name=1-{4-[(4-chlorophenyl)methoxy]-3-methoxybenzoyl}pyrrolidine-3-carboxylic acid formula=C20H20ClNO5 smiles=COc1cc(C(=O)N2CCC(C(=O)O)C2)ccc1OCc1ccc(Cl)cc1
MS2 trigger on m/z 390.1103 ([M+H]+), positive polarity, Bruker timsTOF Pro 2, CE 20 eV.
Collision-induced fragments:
390.110 100
275.047 80
265.095 5
142.051 3
125.016 18
CCS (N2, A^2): 198.0
